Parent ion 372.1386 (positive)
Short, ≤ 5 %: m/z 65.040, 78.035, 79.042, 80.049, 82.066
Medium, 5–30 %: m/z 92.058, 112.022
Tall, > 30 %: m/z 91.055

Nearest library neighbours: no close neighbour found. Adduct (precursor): [M+H]+. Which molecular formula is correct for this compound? C19H21N3O3S. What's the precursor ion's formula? C19H22N3O3S+. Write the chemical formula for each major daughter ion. 112.022 C5H6NS+, 91.055 C7H7+, 82.066 C5H8N+. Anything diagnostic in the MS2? 91.055 = benzyl/tropylium. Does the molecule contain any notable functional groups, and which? sulfonamide, benzene ring, piperidine, imidazole. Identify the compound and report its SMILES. O=c1[nH]c2ccccc2n1C1CCN(S(=O)(=O)Cc2ccccc2)CC1. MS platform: Bruker timsTOF Pro 2. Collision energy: 60 eV. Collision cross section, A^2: 277.5.
